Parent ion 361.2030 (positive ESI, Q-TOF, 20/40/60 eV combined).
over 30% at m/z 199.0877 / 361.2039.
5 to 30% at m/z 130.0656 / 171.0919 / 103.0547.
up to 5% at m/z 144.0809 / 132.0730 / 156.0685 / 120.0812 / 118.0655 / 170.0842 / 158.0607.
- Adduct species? [M+H]+
- State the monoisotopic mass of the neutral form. 360.1950
- Precursor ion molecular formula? C22H25N4O+
- Propose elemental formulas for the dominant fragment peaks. 199.0877 C12H11N2O+, 171.0919 C11H11N2+, 144.0809 C10H10N+, 130.0656 C9H8N+, 103.0547 C8H7+
- What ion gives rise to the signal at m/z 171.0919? C11H11N2+
- Proposed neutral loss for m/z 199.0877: C10H14N2
- Formula: C22H24N4O
- From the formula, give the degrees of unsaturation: 13
- Groups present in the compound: amide; aniline nitrogen; benzene ring; piperazine; pyrazole
- What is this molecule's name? 1-[4-(3,5-dimethyl-1H-pyrazol-1-yl)benzoyl]-4-phenylpiperazine
- Structure, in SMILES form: Cc1cc(C)n(-c2ccc(C(=O)N3CCN(c4ccccc4)CC3)cc2)n1
